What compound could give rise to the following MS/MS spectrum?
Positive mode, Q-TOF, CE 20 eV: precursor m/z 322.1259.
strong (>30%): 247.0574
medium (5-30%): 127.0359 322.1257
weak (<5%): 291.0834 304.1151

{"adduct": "[M+H]+", "fragments": "247.0574 C14H9F2O2+, 127.0359 C7H5F2+", "formula": "C17H17F2NO3", "rdbe": "9", "groups": "amide; alcohol; benzene ring; aryl fluoride", "name": "4-[(3,4-difluorophenyl)methoxy]-N-(2-hydroxyethyl)-N-methylbenzamide", "smiles": "CN(CCO)C(=O)c1ccc(OCc2ccc(F)c(F)c2)cc1"}
